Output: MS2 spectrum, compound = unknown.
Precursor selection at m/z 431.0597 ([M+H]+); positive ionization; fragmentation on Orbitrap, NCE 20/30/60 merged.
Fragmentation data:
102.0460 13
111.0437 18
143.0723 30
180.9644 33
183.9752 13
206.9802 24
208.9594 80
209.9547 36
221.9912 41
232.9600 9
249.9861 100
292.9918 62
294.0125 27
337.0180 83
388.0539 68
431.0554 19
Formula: C20H19BrN2O4
Smiles: CC1=C(C(=O)OCCOc2ccccc2)C(c2ccc(Br)cc2)NC(=O)N1
